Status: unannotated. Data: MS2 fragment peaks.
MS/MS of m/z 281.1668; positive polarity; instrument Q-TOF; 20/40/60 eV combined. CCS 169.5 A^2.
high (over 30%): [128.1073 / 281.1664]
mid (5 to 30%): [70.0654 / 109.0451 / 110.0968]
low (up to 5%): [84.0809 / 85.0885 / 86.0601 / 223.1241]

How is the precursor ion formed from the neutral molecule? [M+H]+. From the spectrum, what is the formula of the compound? C15H21FN2O2. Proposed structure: CC1CN(CC(=O)NCc2ccccc2F)CC(C)O1.
